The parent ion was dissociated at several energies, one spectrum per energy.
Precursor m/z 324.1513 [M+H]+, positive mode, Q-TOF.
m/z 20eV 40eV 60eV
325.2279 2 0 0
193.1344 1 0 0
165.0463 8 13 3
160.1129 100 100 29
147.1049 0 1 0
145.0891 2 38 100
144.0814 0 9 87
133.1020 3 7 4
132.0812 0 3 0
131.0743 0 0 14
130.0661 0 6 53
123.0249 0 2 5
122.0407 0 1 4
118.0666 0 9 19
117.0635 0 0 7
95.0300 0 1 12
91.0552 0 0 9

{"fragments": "165.0463 C8H6FN2O+, 145.0891 C10H11N+, 95.0300 C6H4F+", "formula": "C19H18FN3O", "smiles": "Fc1ccc(-c2nnc(CNc3cccc4c3CCCC4)o2)cc1", "name": "N-{[5-(4-fluorophenyl)-1,3,4-oxadiazol-2-yl]methyl}-5,6,7,8-tetrahydronaphthalen-1-amine"}
